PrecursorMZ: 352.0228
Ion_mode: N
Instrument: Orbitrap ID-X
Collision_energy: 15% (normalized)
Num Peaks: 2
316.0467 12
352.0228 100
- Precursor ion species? [M+Cl]-
- Give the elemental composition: C16H15NO2S2
- Top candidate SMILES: CC(O)(CNC(=O)c1ccsc1)c1cc2ccccc2s1
